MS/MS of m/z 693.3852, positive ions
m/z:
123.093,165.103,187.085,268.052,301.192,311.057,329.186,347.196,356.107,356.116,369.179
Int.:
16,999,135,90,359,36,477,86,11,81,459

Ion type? [2M+H]+. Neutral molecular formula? C19H26N2O4. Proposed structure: CC(=O)Nc1cc(NC(=O)CC2(C(=O)O)CCCCCC2)ccc1C. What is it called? 1-{[(3-acetamido-4-methylphenyl)carbamoyl]methyl}cycloheptane-1-carboxylic acid. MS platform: Bruker timsTOF Pro 2. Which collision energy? 40 eV. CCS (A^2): 259.9.
